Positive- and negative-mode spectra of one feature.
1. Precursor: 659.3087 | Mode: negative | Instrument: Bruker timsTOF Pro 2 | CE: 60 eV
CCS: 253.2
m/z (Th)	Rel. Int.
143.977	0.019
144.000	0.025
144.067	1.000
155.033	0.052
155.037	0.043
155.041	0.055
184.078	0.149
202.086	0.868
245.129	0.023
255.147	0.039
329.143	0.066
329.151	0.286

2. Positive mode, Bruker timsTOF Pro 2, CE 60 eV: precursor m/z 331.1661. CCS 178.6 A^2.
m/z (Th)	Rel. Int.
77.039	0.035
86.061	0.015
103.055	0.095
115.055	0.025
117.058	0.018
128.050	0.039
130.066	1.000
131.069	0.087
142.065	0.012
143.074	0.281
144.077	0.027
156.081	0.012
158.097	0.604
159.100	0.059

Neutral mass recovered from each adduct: 330.1580 from 659.3087 as [2M-H]-, 330.1588 from 331.1661 as [M+H]+.
1. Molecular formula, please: C18H22N2O4
2. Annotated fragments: from the [2M-H]- precursor, 329.151 C18H21N2O4-; 184.078 C12H10NO-; 155.033 C7H7O4-; 144.067 C6H10NO3-
3. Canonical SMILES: CCn1cc(CC(=O)N2CCOC(CC(=O)O)C2)c2ccccc21
